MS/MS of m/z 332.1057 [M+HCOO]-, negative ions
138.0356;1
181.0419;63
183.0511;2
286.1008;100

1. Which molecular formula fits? C15H14FN3O2
2. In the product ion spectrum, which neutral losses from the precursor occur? CH2O2 (formic acid from the adduct) to 286.1008
3. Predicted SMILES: NC(=O)c1cc(F)cc(C(=O)NCCc2ccccn2)c1
4. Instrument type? Bruker timsTOF Pro 2
5. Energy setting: 20 eV
6. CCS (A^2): 172.7
